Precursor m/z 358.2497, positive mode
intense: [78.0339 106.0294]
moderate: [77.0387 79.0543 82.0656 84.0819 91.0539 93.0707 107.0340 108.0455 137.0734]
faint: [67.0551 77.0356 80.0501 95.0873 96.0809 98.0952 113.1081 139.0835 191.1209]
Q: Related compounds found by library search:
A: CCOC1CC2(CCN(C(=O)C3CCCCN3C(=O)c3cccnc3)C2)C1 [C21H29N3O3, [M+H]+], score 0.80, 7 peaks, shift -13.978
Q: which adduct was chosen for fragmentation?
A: [M+H]+
Q: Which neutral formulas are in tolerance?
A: C12H33FN7O2P (+1.9 ppm), C21H31N3O2 (+2.2 ppm), C18H32F5N (-8.6 ppm); 22 CHNOPSFCl formulas within 10 ppm
Q: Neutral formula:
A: C21H31N3O2
Q: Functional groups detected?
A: amide; pyridine; pyrrolidine
Q: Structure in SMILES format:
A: CN(CC1CCN(C(=O)CCCC2CCCC2)C1)C(=O)c1cccnc1
Q: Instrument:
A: Bruker timsTOF Pro 2
Q: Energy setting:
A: 60 eV
Q: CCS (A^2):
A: 191.8
